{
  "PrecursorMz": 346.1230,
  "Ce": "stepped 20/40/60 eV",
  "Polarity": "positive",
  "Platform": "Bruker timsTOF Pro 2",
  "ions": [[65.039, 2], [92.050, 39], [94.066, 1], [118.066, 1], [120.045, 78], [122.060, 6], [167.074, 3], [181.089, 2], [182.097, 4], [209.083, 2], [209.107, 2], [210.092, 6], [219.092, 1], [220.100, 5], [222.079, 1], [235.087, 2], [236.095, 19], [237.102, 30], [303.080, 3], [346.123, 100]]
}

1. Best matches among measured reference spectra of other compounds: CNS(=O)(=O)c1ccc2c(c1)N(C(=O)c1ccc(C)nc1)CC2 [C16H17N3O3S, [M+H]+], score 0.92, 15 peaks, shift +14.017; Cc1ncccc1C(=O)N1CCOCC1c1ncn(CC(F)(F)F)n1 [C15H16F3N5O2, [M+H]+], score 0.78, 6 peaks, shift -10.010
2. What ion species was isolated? [M+H]+
3. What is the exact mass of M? 345.1147
4. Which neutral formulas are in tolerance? C17H19N3O3S (+2.9 ppm), C13H19N3O8 (-4.3 ppm), C12H17F2N7OS (-7.6 ppm), C16H18F3NO4 (-8.9 ppm); 72 CHNOPSFCl formulas within 10 ppm
5. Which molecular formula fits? C17H19N3O3S
6. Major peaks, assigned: 237.102 C15H13N2O+; 236.095 C15H12N2O+; 122.060 C7H8NO+; 120.045 C7H6NO+; 92.050 C6H6N+
7. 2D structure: Cc1ccc(C(=O)N2CCc3ccc(S(=O)(=O)N(C)C)cc32)cn1
